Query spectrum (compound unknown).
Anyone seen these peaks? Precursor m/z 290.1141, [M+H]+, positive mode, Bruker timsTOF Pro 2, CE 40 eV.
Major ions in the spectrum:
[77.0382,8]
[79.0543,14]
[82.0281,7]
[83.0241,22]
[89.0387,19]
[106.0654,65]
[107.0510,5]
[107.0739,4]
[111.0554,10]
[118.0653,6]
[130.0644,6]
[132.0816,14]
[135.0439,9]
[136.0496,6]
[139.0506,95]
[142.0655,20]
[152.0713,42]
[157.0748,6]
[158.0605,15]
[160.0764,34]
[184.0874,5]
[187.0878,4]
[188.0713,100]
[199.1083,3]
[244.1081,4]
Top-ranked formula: C14H15N3O4. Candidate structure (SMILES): Cc1noc(CCC(=O)Nc2cccc(CC(=O)O)c2)n1.
